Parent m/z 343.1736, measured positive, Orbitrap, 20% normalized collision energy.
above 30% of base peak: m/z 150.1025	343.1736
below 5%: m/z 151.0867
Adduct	[M+H]+
Formula	C16H21F3N4O
Smiles	C1CC(C(=O)Nc2cc(C3CC3)nc(C)n2)CN(CC(F)(F)F)C1
